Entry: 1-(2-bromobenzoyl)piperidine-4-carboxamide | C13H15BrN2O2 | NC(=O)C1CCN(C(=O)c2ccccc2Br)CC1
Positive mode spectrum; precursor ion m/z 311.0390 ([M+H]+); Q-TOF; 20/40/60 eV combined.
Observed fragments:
76.031;0.02(C6H4+) 154.949;0.49(C6H4Br+) 182.945;1.00(C7H4BrO+) 266.018;0.14(C12H13BrNO+) 294.013;0.09(C13H13BrNO2+) 311.039;0.18(C13H16BrN2O2+)
